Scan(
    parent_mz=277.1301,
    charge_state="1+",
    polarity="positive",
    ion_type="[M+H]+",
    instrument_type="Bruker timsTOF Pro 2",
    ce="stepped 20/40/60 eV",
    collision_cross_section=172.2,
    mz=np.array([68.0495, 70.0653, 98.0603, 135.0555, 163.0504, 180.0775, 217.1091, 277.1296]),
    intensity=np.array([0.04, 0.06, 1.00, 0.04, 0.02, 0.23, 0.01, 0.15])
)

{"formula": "C13H16N4O3", "smiles": "CN1CC(NC(=O)c2cc(=O)[nH]c(C3CC3)n2)CC1=O"}
